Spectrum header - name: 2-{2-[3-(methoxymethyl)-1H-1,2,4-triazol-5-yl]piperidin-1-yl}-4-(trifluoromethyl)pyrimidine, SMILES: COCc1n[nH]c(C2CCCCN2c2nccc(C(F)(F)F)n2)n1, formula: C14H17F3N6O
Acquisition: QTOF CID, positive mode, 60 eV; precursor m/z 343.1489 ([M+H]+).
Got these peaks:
major: 176.0442 [C6H5F3N3+] / 202.0594 [C8H7F3N3+]
moderate: 102.0155 / 129.0268 / 147.0175 [C5H2F3N2+] / 156.0377 / 164.0441 [C5H5F3N3+] / 174.0284 [C6H3F3N3+] / 182.0530 / 188.0442 [C7H5F3N3+] / 200.0437 [C8H5F3N3+] / 201.0526 / 214.0604 [C9H7F3N3+] / 216.0750 [C9H9F3N3+] / 230.0910 [C10H11F3N3+] / 242.0907
minor: 82.0407 / 144.0375 / 187.0394 / 228.0751 [C10H9F3N3+]
CCS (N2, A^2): 172.9
